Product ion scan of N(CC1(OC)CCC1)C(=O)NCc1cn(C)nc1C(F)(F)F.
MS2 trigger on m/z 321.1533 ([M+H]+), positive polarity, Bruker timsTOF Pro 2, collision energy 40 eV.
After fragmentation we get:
S [over 30%]: 163.049 | M [5 to 30%]: 84.082 / 140.063 | W [up to 5%]: 120.056
Ion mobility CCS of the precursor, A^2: 168.2
